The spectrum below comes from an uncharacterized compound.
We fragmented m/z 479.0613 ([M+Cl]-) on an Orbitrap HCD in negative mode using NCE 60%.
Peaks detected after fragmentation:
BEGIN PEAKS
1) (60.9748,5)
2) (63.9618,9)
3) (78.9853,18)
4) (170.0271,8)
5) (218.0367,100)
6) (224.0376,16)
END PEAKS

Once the [M+Cl]- adduct is accounted for, M = 479.0613 - 34.9694 = 444.0919 Da.
Of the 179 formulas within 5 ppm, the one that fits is C22H21ClN2O4S (+1.9 ppm, RDBE 13).
Identify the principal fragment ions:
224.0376 C10H10NO3S-, loss of C12H11Cl2NO
218.0367 C12H9ClNO-, loss of C10H12ClNO3S
78.9853 CH3O2S-, loss of C21H18Cl2N2O2
63.9618 O2S-, loss of C22H21Cl2N2O2
60.9748 CHOS-, loss of C21H20Cl2N2O3
Annotated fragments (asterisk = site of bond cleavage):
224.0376 *C(=O)C(C)N(c1ccccc1)S(C)(=O)=O
218.0367 *Nc1cc(Cl)ccc1Oc1ccccc1
78.9853 *S(C)(=O)=O
These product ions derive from CC(C(=O)Nc1cc(Cl)ccc1Oc1ccccc1)N(c1ccccc1)S(C)(=O)=O, molecular formula C22H21ClN2O4S.
